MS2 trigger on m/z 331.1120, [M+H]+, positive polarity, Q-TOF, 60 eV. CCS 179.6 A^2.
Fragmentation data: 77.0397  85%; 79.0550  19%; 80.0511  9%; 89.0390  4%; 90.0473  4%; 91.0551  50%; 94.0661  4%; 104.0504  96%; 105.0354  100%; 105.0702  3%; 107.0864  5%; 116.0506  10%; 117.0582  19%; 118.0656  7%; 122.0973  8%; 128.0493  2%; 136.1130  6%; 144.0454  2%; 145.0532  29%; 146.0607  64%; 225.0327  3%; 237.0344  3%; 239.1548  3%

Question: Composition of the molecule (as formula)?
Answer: C17H18N2O3S
Question: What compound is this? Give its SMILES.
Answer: O=S(=O)(c1cnc(-c2ccccc2)o1)N1CC2CC3CC2C1C3
